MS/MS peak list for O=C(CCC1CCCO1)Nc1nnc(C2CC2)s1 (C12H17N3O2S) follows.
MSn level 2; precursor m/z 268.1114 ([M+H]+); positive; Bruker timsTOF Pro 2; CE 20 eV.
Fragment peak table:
81.070 38 C6H9+
85.028 101 C4H5O2+
109.065 31 C7H9O+
127.076 999 C7H11O2+
142.044 783 C5H8N3S+
268.112 279 C12H18N3O2S+
CCS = 159.2
